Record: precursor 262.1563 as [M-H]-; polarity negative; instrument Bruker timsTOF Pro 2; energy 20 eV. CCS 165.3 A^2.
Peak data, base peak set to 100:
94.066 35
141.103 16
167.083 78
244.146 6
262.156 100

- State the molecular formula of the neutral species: C14H21N3O2
- Contained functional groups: amide
- What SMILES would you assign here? C1CCCCC1(NC(=O)c1cc[nH]c1CC)C(N)=O
